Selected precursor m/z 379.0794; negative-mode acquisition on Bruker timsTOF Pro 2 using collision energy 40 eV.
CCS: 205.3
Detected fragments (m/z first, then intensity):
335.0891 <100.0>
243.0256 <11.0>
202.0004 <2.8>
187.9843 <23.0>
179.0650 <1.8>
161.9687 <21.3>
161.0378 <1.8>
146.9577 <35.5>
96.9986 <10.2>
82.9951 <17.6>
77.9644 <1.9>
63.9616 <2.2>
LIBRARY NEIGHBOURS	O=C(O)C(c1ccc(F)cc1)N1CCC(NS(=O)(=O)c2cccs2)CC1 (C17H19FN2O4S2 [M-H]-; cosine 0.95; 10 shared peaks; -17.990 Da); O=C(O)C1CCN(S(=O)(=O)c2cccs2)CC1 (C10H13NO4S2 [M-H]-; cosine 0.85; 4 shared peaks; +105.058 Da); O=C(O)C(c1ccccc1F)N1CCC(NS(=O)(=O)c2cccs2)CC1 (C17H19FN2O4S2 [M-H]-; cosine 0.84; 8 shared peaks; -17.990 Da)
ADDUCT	[M-H]-
NEUTRAL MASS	380.0864
FORMULA	C17H20N2O4S2
PRECURSOR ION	C17H19N2O4S2-
SMILES	N(C1CCN(C(C(=O)O)c2ccccc2)CC1)S(=O)(=O)c1cccs1
